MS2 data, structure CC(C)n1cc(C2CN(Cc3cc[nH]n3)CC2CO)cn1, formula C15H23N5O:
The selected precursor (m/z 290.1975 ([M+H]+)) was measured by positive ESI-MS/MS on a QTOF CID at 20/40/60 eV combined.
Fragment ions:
139.0852 <100>,
147.1038 <23> [C10H13N+],
157.0973 <21>,
254.1422 <20>
